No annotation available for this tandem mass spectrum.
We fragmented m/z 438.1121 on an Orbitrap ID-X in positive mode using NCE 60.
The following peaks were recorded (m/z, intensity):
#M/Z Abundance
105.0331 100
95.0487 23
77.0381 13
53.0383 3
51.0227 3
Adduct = [M+H]+
Fragments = 105.0331 C7H5O+; 77.0381 C6H5+
Diagnostic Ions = 105.0331 = benzoyl, 77.0381 = phenyl
Formula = C22H19N3O5S
Rdbe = 15
Groups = amide; methoxy; aniline nitrogen; sulfonamide; benzene ring
Smiles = COc1cc(NC2=NS(=O)(=O)c3ccccc32)c(OC)cc1NC(=O)c1ccccc1
